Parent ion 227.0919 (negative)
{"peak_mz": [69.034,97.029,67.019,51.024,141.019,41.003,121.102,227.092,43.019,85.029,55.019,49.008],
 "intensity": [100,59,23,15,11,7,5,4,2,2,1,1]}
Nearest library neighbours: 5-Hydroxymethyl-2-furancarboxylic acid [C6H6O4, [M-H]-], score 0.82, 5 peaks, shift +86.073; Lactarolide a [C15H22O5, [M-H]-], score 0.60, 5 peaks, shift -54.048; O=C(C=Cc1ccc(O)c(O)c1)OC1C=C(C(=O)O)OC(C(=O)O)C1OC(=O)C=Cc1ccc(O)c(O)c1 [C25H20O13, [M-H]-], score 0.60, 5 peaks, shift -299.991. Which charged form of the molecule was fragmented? [M-H]-. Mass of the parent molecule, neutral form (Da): 228.0998. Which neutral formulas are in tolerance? C6H17ClN4O3 (+1.1 ppm), C11H16O5 (-2.6 ppm), C7H12F4N4 (-2.8 ppm); 5 CHNOPSFCl formulas within 5 ppm. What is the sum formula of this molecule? C11H16O5. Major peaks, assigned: 141.019 C6H5O4-, 97.029 C5H5O2-, 69.034 C4H5O-, 67.019 C4H3O-, 51.024 C4H3-. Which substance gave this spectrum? Aspertamarinoic acid. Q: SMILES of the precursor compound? CCCCC(O)C1OC(=O)C(C)=C1C(=O)O. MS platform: Orbitrap ID-X, MSn scans merged into one pseudo-MS2. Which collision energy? NCE 20/30/40/60 merged.
